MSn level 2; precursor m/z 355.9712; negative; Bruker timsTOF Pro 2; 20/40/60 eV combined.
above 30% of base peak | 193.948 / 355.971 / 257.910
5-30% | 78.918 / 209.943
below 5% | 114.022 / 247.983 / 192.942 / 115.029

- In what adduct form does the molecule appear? [M-H]-
- So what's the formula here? C12H12BrN3O3S
- What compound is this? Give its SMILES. C1CN(S(=O)(=O)c2c[nH]c3ncc(Br)cc23)C2CC2O1
